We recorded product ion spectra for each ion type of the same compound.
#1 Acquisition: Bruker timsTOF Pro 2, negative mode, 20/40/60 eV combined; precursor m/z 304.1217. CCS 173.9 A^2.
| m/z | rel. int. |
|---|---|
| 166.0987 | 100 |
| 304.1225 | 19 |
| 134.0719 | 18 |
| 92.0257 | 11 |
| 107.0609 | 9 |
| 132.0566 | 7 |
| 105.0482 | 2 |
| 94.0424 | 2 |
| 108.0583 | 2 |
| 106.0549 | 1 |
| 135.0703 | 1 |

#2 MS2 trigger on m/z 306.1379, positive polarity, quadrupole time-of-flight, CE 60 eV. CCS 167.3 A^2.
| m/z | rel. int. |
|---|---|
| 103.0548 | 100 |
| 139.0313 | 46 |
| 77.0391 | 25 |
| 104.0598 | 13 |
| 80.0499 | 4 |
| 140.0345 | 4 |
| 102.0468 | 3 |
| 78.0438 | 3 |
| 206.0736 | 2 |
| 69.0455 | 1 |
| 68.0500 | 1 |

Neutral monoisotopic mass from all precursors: 305.1290 from 304.1217 as [M-H]-; 305.1306 from 306.1379 as [M+H]+.
Formula	C16H20ClN3O
Fragments	from the [M+H]+ precursor, 139.0313 C8H8Cl+, 103.0548 C8H7+, 102.0468 C8H6+, 80.0499 C5H6N+, 77.0391 C6H5+
Smiles	COC1CC(c2ncc[nH]2)N(CCc2cccc(Cl)c2)C1
